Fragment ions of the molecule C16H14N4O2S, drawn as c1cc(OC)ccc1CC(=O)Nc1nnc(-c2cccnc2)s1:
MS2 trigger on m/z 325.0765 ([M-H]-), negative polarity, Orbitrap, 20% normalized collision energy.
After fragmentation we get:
57.9751 → 3
177.0232 → 29
189.0662 → 2
325.0756 → 100
